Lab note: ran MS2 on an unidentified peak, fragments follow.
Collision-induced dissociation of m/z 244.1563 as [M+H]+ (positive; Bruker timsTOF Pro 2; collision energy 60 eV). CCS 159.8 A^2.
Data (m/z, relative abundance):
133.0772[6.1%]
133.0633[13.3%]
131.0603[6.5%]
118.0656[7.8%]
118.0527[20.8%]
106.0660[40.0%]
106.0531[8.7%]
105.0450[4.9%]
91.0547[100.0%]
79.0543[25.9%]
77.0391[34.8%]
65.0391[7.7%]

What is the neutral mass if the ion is [M+H]+? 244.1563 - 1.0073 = 243.1490 Da.
Mass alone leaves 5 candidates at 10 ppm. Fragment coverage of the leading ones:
C10H18FN5O -2.1 ppm, 88%
C13H17N5 +2.6 ppm, 100%
C12H22ClN3 -4.9 ppm, 12%
C12H21NO4 +8.1 ppm, 12%
Since C13H17N5 explains more fragment intensity than any rival, it was chosen (+2.6 ppm, RDBE 8).
Peak-by-peak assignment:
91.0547 C7H7+, loss of C6H11N5
79.0543 C6H7+, loss of C7H11N5
77.0391 C6H5+, loss of C7H13N5; phenyl
65.0391 C5H5+, loss of C8H13N5
We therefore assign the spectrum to Cc1ccc(-n2nnnc2NC2CCCC2)cc1, a compound of formula C13H17N5.
